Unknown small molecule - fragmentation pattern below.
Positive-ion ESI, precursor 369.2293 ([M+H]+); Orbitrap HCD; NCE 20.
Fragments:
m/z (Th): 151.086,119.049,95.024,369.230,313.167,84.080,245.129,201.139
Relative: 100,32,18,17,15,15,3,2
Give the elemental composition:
C21H28N4O2
2D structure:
Cc1ccccc1C(=O)NC1CCN(C(=O)c2cnn(C(C)(C)C)c2)CC1
